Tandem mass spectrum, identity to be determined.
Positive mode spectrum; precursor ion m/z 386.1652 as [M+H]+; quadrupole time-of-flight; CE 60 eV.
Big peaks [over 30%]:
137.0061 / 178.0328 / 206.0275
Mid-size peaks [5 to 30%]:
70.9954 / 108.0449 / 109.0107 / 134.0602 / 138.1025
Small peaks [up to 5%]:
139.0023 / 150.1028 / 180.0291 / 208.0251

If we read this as [M+H]+, the neutral should be 386.1652 - 1.0073 = 385.1579 Da.
Accurate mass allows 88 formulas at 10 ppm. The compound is C19H23N5O2S (+1.8 ppm, 11 rings plus double bonds).
Consistent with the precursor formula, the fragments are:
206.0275 C10H8NO2S+, loss of C9H16N4
178.0328 C9H8NOS+, loss of C10H16N4O
150.1028 C8H12N3+, loss of C11H12N2O2S
138.1025 C7H12N3+, loss of C12H12N2O2S
Fragmentation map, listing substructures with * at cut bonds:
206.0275 *C(=O)c1sc(-c2ccc(C)o2)nc1C
178.0328 *c1sc(-c2ccc(C)o2)nc1C
150.1028 *Cc1nnc2n1CCCCC2
138.1025 *c1nnc2n1CCCCC2
Identified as Cc1ccc(-c2nc(C)c(C(=O)N(C)Cc3nnc4n3CCCCC4)s2)o1 (molecular formula C19H23N5O2S).
